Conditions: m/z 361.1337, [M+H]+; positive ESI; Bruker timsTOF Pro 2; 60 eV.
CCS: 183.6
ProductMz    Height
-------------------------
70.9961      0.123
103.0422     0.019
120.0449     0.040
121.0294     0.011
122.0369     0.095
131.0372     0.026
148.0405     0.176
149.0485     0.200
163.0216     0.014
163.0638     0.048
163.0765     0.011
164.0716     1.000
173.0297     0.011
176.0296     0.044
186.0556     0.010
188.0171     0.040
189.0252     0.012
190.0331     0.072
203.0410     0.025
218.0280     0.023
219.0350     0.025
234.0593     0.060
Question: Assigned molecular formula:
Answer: C17H20N4O3S
Question: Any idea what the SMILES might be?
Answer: c1cc(-c2nc(CN(C)Cc3noc(C)n3)cs2)cc(OC)c1OC
